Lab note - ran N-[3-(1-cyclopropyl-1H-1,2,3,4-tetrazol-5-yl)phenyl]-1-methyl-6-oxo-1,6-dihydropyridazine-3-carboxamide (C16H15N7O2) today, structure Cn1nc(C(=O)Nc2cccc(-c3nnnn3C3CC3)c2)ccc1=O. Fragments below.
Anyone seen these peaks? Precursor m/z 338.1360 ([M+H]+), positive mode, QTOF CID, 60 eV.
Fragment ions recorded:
TALL (over 30%): 90.0343 [C6H4N+], 102.0343 [C7H4N+], 117.0452
MEDIUM (5 to 30%): 80.0137 [C4H2NO+], 94.0060, 95.0134, 109.0400 [C5H5N2O+], 111.0556 [C5H7N2O+], 130.0413 [C7H4N3+], 137.0352 [C6H5N2O2+], 145.0404
SHORT (up to 5%): 75.0240 [C6H3+]
Ion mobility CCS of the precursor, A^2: 185.7
